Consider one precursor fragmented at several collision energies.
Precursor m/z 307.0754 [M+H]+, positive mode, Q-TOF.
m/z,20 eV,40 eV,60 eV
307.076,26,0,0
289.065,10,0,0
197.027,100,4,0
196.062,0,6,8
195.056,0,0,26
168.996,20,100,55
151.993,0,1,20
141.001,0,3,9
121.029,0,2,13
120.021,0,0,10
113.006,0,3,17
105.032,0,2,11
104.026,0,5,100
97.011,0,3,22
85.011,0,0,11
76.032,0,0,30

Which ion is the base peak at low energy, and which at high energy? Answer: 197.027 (C9H9O3S+) and 104.026 (C7H4O+), respectively.
Determine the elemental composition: C14H14N2O4S. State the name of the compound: 2-(ethanesulfonyl)-N-(4-hydroxypyridin-3-yl)benzamide. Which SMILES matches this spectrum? CCS(=O)(=O)c1ccccc1C(=O)Nc1cnccc1O.
